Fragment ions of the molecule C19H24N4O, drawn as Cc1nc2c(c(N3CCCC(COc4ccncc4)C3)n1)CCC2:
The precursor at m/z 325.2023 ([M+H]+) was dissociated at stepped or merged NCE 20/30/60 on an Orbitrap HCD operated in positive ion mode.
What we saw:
# abundant, > 30 %
230.1649 [C14H20N3+],176.1181 [C10H14N3+],216.1495 [C13H18N3+]
# less abundant, 5–30 %
325.2021 [C19H25N4O+],148.0866 [C8H10N3+],162.1024 [C9H12N3+],133.0759 [C8H9N2+]
# low abundance, ≤ 5 %
202.1338 [C12H16N3+]
